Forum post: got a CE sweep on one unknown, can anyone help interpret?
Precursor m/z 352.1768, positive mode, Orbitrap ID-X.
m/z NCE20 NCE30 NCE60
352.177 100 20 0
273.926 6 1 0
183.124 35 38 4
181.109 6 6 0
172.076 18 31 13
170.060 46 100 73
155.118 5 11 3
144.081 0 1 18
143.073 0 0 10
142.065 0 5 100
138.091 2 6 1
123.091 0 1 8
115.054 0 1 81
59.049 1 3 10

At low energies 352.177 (C19H22N5O2+) dominates the spectrum; 142.065 (C10H8N+) does so at high energies.
- Which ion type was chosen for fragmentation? [M+H]+
- Key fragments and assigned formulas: 183.124 C8H15N4O+; 172.076 C11H10NO+; 170.060 C11H8NO+; 144.081 C10H10N+; 143.073 C10H9N+; 142.065 C10H8N+; 59.049 C3H7O+
- From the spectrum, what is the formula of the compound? C19H21N5O2
- Any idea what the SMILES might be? COCCn1nnc2c1CCN(C(=O)c1cnc3ccccc3c1C)C2
